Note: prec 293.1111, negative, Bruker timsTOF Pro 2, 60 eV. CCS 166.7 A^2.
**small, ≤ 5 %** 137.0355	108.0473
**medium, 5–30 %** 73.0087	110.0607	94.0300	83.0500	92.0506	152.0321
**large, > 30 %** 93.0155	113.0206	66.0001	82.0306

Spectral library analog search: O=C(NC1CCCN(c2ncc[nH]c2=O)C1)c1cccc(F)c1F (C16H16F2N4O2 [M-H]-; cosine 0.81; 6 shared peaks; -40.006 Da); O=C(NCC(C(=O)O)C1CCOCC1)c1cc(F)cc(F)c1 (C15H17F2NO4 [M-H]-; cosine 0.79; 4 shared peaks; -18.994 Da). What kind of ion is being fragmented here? [M-H]-. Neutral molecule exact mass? 294.1180. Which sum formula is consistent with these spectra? C15H16F2N2O2. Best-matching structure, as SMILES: CCc1noc(C)c1C(=O)NC(C)c1ccc(F)c(F)c1.
